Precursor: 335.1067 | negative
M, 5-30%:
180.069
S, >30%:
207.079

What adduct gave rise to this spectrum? [M+Cl]-. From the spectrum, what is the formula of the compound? C19H16N4. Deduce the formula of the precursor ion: C19H16ClN4-. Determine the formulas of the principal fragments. 207.079 C13H9N3-. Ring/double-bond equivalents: 14. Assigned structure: c1cncc(CNc2cccc(-c3nc4ccccc4[nH]3)c2)c1. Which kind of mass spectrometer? Orbitrap ID-X. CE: NCE 60.
